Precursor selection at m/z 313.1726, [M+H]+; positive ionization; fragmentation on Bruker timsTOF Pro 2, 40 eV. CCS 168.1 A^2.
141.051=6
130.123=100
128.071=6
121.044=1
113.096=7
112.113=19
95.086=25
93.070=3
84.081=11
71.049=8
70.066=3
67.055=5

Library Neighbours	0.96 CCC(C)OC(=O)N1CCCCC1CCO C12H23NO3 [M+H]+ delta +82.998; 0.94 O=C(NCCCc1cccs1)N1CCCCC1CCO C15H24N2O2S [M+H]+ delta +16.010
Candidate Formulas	C18H26ClFO (-1.0 ppm), C16H22F2N2O2 (+1.2 ppm), C12H29N2O3PS (+5.4 ppm), C9H19F3N8O (+6.2 ppm); 27 CHNOPSFCl formulas within 10 ppm
Formula	C16H22F2N2O2
Fragments	141.051 C8H7F2+; 130.123 C7H16NO+; 128.071 C6H10NO2+; 113.096 C7H13O+; 112.113 C7H14N+; 95.086 C7H11+; 84.081 C5H10N+; 71.049 C4H7O+
Smiles	C(Cc1ccc(F)cc1F)NC(=O)N1CCCCC1CCO
